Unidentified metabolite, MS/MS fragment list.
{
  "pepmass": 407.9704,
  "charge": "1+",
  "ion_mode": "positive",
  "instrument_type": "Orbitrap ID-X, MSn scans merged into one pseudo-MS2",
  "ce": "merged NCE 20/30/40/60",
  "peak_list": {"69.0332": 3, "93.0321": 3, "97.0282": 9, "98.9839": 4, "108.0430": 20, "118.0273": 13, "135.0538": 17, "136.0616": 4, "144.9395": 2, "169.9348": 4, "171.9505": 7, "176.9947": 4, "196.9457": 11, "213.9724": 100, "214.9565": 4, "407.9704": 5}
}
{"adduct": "[M+H]+", "neutral_mass": "406.9630", "precursor_ion": "C10H12BrN5O6P+", "fragments": "213.9724 C5H5BrN5+; 196.9457 C5H2BrN4+; 135.0538 C5H5N5+; 98.9839 H4O4P+; 97.0282 C5H5O2+", "diagnostic_ions": "136.0616 = protonated adenine", "formula": "C10H11BrN5O6P", "rdbe": "8", "class": "Cyclic purine nucleotides", "groups": "alcohol, phosphate, imidazole, pyrimidine, aryl bromide", "smiles": "Nc1ncnc2c1nc(Br)n2C1OC2COP(=O)(O)OC2C1O", "name": "8-Br-cAMP"}
